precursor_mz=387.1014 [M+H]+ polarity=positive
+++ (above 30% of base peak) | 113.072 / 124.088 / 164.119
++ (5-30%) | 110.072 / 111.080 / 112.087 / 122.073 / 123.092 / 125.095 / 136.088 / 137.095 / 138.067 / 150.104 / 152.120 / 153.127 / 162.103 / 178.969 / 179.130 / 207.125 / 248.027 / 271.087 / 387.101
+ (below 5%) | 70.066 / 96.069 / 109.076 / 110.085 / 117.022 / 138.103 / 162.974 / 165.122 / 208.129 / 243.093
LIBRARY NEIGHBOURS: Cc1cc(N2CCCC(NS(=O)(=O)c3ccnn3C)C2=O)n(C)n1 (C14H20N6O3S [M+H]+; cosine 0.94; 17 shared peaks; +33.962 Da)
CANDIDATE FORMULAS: C14H19ClN6O3S (+3.5 ppm), C22H20ClFOS (+8.8 ppm), C9H19F4N4O6P (-9.6 ppm); 182 CHNOPSFCl formulas within 10 ppm
FORMULA: C14H19ClN6O3S
FRAGMENTS: 164.119 C9H14N3+; 124.088 C6H10N3+; 113.072 C5H9N2O+
SMILES: c1(S(=O)(=O)NC2CCCN(c3cc(C)nn3C)C2=O)c(Cl)cnn1C
INSTRUMENT: Bruker timsTOF Pro 2
COLLISION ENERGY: 40 eV
CCS: 185.4
